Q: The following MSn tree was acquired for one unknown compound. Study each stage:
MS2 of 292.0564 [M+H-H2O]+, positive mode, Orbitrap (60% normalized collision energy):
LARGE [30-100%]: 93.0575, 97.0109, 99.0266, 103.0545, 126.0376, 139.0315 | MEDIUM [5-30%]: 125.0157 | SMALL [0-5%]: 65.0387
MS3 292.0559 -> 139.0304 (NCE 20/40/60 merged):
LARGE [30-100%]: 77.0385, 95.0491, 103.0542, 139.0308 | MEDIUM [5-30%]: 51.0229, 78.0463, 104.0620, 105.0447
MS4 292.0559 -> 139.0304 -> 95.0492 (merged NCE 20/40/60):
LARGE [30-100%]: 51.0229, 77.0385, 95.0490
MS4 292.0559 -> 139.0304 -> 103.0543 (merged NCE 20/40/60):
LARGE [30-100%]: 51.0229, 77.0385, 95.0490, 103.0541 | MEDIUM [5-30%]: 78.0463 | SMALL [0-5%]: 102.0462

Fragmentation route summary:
C15H15ClNOS+ -(C7H7NOS)-> C8H8Cl+ -(ClH)-> C8H7+
Q: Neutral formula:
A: C15H16ClNO2S
Q: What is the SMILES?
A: C(CC(=O)NCC(O)c1cccs1)c1cccc(Cl)c1
